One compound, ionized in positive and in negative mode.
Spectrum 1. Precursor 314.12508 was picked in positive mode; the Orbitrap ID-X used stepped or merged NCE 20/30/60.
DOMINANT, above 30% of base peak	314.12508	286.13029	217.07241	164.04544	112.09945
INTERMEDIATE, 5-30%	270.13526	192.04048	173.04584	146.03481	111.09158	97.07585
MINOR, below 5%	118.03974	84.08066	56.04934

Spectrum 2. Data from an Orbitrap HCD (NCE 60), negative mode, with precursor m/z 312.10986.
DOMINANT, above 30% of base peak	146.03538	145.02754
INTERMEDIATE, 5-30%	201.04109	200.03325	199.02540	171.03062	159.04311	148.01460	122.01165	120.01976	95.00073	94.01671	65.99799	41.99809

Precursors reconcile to 313.1178 from 314.12508 as [M+H]+, 313.1171 from 312.10986 as [M-H]-.
Provide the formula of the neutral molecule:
C15H15N5O3
Give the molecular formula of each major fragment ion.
from the [M+H]+ precursor, 286.13029 C14H16N5O2+; 217.07241 C10H9N4O2+; 173.04584 C8H5N4O+; 112.09945 C6H12N2+; 97.07585 C5H9N2+
Exam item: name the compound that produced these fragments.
1-cyclopropyl-4-{4-oxo-3H,4H-pyrido[3,4-d]pyrimidine-6-carbonyl}piperazin-2-one
Structure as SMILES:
O=C(c1cc2c(=O)nc[nH]c2cn1)N1CCN(C2CC2)C(=O)C1
